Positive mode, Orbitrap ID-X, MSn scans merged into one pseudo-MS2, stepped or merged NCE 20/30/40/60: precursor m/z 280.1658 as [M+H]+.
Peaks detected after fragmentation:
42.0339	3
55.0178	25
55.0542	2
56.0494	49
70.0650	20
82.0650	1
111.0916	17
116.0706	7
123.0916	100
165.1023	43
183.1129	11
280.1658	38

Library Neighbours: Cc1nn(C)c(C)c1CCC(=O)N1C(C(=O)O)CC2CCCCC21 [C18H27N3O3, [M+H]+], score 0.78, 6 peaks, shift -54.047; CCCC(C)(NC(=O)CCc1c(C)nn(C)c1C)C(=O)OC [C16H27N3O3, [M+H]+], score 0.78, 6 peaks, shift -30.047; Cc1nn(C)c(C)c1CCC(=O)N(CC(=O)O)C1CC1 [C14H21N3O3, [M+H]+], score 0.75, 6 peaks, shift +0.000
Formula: C14H21N3O3
Precursor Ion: C14H22N3O3+
Fragments: 165.1023 C9H13N2O+, 123.0916 C7H11N2+, 56.0494 C3H6N+
Diagnostic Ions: 70.0650 = pyrrolinium (proline/pyrrolidine immonium)
Rdbe: 6
Smiles: Cc1nn(C)c(C)c1CCC(=O)N1CCCC1C(=O)O
